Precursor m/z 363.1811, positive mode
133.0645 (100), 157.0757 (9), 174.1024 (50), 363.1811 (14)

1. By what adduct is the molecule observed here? [M+H]+
2. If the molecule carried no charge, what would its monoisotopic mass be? 362.1743
3. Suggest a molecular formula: C21H22N4O2
4. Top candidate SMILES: Cc1cc(C)cc(C(=O)NCC(=O)NCc2ccccc2-n2ccnc2)c1
5. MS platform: Orbitrap ID-X
6. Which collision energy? NCE 30
